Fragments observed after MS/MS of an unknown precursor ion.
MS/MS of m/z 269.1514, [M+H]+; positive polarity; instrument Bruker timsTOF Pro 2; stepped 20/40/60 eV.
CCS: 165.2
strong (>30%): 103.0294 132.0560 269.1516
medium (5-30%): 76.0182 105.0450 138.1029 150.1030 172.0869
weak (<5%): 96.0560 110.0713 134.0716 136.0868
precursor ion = C14H17N6+
formula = C14H16N6
groups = aniline nitrogen; nitrile; pyridine
smiles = Cc1nnc2n1CC(CNc1ccc(C#N)cn1)CC2
